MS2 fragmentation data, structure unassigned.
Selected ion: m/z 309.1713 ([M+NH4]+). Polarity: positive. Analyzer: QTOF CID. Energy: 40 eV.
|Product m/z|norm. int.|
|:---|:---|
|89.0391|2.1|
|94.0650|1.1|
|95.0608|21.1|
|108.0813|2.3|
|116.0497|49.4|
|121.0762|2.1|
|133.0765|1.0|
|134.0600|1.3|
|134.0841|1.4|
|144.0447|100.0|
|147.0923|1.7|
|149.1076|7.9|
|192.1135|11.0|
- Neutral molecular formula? C15H18FN3O2
- What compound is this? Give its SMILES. CC(C)N(CC(N)=O)Cc1ccc(-c2ncco2)cc1F
